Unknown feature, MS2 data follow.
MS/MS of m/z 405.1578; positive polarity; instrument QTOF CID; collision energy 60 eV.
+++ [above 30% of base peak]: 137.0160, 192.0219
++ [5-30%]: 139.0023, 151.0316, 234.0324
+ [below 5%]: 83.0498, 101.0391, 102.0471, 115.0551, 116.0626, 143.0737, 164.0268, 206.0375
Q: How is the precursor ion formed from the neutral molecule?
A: [M+H]+
Q: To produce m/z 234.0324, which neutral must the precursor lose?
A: C9H17NO2
Q: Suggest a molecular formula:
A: C21H25ClN2O4
Q: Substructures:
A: amide; benzene ring; morpholine; aryl chloride
Q: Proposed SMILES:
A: o1c(-c2ccccc2Cl)cnc1CCC(=O)N1CC(C)(C)OC2(CCOC2)C1
Q: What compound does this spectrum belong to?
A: 3-[5-(2-chlorophenyl)-1,3-oxazol-2-yl]-1-{7,7-dimethyl-2,6-dioxa-9-azaspiro[4.5]decan-9-yl}propan-1-one
